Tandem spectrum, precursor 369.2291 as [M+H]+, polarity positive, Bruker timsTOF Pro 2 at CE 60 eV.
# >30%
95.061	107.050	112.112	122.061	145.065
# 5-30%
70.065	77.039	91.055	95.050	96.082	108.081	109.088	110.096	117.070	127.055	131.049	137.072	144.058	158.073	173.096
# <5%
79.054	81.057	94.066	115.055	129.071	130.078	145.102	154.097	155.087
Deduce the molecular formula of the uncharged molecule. C21H28N4O2. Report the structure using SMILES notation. CN1CCC2(CC1)CC(NC(=O)CCc1ccnn1C)c1ccccc1O2. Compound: 3-(1-methyl-1H-pyrazol-5-yl)-N-{1'-methyl-3,4-dihydrospiro[1-benzopyran-2,4'-piperidin]-4-yl}propanamide.
